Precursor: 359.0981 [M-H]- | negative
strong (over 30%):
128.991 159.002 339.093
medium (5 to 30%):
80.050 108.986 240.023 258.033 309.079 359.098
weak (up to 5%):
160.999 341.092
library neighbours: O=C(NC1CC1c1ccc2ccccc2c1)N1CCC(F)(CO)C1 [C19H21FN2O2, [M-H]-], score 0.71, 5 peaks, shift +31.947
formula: C16H19ClF2N2O3
fragments: 339.093 C16H17ClFN2O3-; 309.079 C15H15ClFN2O2-; 240.023 C11H8ClFNO2-; 159.002 C7H5ClFO-; 128.991 C6H3ClF-; 80.050 C5H6N-
neutral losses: FH (hydrogen fluoride) to 339.093
smiles: O=C(NC1CCOC1c1ccc(Cl)c(F)c1)N1CCC(F)(CO)C1
instrument: Bruker timsTOF Pro 2
collision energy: 20/40/60 eV combined
ccs: 178.9
